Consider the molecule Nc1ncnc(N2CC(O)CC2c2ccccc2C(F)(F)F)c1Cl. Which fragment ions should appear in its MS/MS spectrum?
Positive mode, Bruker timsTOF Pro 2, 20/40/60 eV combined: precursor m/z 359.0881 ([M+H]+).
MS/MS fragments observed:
masses = [359.089, 187.039, 158.036, 129.010, 341.079, 177.052, 130.017, 143.001, 123.067, 95.049, 145.028, 157.028, 151.062, 115.006];
heights = [100, 34, 14, 10, 6, 5, 5, 5, 4, 4, 4, 3, 2, 2];
ann = ["C15H15ClF3N4O+", "C6H8ClN4O+", "", "", "C15H13ClF3N4+", "", "C4H5ClN3+", "", "", "", "", "", "C6H7N4O+", "C4H4ClN2+"]
Ion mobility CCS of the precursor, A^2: 174.2
